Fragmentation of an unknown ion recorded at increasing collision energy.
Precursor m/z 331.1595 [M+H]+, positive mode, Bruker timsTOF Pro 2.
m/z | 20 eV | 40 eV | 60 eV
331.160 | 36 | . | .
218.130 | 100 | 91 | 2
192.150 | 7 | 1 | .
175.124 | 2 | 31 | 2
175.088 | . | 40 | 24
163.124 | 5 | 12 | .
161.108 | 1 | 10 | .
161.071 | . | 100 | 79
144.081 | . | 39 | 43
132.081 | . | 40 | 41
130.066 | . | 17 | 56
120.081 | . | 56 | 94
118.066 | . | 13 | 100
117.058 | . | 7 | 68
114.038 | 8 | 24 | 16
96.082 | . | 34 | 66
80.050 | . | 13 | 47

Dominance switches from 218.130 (C12H16N3O+) to 118.066 (C8H8N+) across the collision energy range.
formula: C17H22N4OS
smiles: Cc1cscc1NC(=O)NCC1CCN(C)C1c1cccnc1
